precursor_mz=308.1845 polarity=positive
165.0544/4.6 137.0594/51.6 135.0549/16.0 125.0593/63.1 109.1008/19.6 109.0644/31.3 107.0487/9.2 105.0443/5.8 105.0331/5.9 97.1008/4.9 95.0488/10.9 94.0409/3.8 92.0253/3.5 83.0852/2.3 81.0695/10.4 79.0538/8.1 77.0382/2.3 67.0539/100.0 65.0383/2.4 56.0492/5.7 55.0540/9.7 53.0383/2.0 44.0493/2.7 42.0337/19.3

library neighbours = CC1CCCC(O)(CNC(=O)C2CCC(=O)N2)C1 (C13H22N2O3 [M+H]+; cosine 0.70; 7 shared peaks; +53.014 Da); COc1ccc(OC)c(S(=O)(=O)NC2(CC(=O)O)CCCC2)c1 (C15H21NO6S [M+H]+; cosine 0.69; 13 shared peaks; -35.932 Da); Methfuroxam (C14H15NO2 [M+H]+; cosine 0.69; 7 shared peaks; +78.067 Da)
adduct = [M+H]+
neutral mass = 307.1784
candidate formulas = C18H26FNS (+0.7 ppm), C10H22FN7O3 (+1.3 ppm), C15H27F2NOS (-3.0 ppm), C17H25NO4 (-3.7 ppm), C15H24F3NO2 (+4.3 ppm); 7 CHNOPSFCl formulas within 5 ppm
formula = C17H25NO4
rdbe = 6
groups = amide, alcohol, methoxy, benzene ring
smiles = COc1cccc(OCC(=O)NCC(O)C2CCCCC2)c1
instrument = Orbitrap ID-X
collision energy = NCE 60%
